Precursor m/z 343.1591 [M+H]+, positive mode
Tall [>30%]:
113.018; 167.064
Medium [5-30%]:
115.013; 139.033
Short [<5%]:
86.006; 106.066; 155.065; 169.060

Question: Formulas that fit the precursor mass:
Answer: C18H22N4OS (+1.1 ppm), C15H23FN4O2S (-2.2 ppm), C13H28FN2O3PS (-7.0 ppm), C11H27N4O4PS (+8.1 ppm), C15H23ClF4N2 (+9.5 ppm); 54 CHNOPSFCl formulas within 10 ppm
Question: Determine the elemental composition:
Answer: C18H22N4OS
Question: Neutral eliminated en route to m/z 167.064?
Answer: C10H12N2O
Question: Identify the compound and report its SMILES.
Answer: O=C1C(NC2CCN(c3nccs3)CC2)CCN1c1ccccc1
Question: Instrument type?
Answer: Bruker timsTOF Pro 2
Question: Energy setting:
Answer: 40 eV
Question: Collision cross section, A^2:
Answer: 177.7
